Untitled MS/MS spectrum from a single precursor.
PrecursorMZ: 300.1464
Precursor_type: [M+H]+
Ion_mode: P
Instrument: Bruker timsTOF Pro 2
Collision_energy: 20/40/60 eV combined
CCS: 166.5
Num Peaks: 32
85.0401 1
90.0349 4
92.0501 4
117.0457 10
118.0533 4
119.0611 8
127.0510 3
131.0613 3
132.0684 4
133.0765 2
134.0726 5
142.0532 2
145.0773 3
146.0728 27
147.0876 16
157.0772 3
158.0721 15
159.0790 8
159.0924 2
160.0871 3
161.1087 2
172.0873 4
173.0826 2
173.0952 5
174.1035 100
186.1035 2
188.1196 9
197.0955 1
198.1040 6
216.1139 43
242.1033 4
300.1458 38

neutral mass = 299.1382
precursor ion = C15H18N5O2+
fragments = 216.1139 C12H14N3O+; 198.1040 C12H12N3+; 188.1196 C11H14N3+; 174.1035 C10H12N3+; 158.0721 C9H8N3+; 146.0728 C8H8N3+; 119.0611 C7H7N2+; 117.0457 C7H5N2+
formula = C15H17N5O2
rdbe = 10
groups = aniline nitrogen, nitrile, pyridine, morpholine
smiles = Cc1ccc(C#N)c(N2CC(C)OC(c3nnc(C)o3)C2)n1
